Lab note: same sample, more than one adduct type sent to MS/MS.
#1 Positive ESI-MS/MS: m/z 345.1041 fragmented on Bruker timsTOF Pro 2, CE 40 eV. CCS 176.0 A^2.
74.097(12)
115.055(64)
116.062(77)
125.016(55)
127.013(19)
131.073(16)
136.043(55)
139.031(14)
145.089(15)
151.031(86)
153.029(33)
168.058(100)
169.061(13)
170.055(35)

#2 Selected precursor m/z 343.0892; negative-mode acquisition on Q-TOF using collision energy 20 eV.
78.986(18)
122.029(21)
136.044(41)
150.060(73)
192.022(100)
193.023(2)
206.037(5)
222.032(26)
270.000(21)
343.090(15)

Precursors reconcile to 344.0968 from 345.1041 as [M+H]+, 344.0965 from 343.0892 as [M-H]-.
{"formula": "C15H21ClN2O3S", "fragments": "from the [M+H]+ precursor, 168.058 C9H11ClN+; 151.031 C9H8Cl+; 125.016 C7H6Cl+; 116.062 C9H8+; 115.055 C9H7+", "smiles": "CCN(CC)S(=O)(=O)CC(=O)NC1CC1c1cccc(Cl)c1"}
